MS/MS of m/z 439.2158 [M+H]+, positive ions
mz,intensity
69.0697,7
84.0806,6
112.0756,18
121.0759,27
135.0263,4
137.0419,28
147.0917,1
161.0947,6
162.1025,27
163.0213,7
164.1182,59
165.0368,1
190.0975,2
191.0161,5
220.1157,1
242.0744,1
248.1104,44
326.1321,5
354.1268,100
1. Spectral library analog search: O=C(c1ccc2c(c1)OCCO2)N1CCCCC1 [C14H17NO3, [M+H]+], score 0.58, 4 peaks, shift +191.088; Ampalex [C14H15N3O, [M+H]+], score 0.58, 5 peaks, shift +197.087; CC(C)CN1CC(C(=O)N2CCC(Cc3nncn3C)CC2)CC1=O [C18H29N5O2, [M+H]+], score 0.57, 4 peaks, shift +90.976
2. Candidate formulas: C24H30N4O2S (-1.0 ppm), C18H36Cl2N6S (-3.2 ppm), C22H35N2O3PS (-4.7 ppm); 72 CHNOPSFCl formulas within 5 ppm
3. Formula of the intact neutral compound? C24H30N4O2S
4. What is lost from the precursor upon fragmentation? C5H11N (piperidine) to 354.1268
5. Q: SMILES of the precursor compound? O=C(c1cc2c(s1)CCC(C(=O)N1CCN(c3ccccn3)CC1)C2)N1CCCCC1
6. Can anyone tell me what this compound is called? 1-[2-(PIPERIDINE-1-CARBONYL)-4,5,6,7-TETRAHYDRO-1-BENZOTHIOPHENE-5-CARBONYL]-4-(PYRIDIN-2-YL)PIPERAZINE
7. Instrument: Orbitrap ID-X
8. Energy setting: NCE 45%
